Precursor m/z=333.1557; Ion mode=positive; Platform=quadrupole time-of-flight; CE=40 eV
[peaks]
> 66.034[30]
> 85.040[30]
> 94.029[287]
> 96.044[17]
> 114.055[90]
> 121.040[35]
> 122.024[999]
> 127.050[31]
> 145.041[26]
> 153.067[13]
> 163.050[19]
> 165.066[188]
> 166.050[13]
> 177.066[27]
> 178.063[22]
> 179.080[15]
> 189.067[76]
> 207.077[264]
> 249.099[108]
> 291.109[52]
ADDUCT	[M+H]+
FORMULA	C16H20N4O4
SMILES	Cc1nnc(C2CN(C(=O)c3ccnc(OC(C)C)c3)CCO2)o1
